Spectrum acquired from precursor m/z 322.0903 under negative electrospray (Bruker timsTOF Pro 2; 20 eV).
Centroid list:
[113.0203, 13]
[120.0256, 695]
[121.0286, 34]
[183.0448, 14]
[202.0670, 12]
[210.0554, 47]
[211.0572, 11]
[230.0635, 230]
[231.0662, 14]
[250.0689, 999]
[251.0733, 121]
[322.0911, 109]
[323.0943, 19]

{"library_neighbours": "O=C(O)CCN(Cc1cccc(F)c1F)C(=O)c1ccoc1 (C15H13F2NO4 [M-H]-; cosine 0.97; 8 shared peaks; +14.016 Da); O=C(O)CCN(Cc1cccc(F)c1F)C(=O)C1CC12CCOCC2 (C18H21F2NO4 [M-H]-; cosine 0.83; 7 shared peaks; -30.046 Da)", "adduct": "[M-H]-", "candidate_formulas": "C19H17NO2S (-1.3 ppm), C16H15F2NO4 (+2.0 ppm), C11H19ClFN5OS (-2.2 ppm), C11H15F6NO3 (+6.1 ppm), C11H13F4N5O2 (-9.2 ppm); 60 CHNOPSFCl formulas within 10 ppm", "formula": "C16H15F2NO4", "precursor_ion": "C16H14F2NO4-", "fragments": "250.0689 C13H10F2NO2-, 210.0554 C13H8NO2-, 120.0256 C7H3FN-", "smiles": "Cc1occc1C(=O)N(CCC(=O)O)Cc1cccc(F)c1F"}
